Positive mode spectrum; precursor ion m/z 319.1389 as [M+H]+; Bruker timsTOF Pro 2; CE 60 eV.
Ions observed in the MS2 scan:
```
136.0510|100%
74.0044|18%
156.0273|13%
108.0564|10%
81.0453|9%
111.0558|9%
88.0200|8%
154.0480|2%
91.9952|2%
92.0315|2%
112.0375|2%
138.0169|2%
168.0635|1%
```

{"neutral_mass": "318.1304", "precursor_ion": "C13H18F3N4O2+", "fragments": "156.0273 C4H5F3NO2+, 136.0510 C6H6N3O+, 111.0558 C5H7N2O+", "formula": "C13H17F3N4O2", "rdbe": "6", "groups": "urea; morpholine; trifluoromethyl", "smiles": "Cc1nnccc1NC(=O)N1CC(C(F)(F)F)OC(C)(C)C1", "name": "2,2-dimethyl-N-(3-methylpyridazin-4-yl)-6-(trifluoromethyl)morpholine-4-carboxamide"}
